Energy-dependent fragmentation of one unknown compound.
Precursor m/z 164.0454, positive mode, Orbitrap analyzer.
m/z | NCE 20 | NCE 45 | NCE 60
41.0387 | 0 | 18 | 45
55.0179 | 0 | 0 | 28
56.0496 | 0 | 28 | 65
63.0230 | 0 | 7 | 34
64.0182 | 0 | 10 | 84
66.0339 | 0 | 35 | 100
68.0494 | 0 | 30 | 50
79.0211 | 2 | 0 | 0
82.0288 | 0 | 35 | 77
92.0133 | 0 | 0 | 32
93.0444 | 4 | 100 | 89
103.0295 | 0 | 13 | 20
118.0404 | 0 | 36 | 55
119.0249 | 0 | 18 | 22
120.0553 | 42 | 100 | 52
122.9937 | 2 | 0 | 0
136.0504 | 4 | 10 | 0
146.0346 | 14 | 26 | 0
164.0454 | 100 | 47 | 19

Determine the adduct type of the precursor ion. [M+H]+. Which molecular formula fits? C7H5N3O2. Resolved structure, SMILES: O=C(O)c1ccc2cncnn12.
